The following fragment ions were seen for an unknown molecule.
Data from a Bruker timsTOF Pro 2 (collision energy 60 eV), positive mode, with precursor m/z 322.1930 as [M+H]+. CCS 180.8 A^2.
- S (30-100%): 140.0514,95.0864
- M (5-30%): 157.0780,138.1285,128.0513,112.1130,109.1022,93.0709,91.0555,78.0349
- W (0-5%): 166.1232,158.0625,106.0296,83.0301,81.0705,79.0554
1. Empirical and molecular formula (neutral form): C17H24FN3O2
2. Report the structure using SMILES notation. COc1ccnc(CNC(=O)C2CNCC23CCCCC3)c1F
3. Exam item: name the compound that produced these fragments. N-[(3-fluoro-4-methoxypyridin-2-yl)methyl]-2-azaspiro[4.5]decane-4-carboxamide
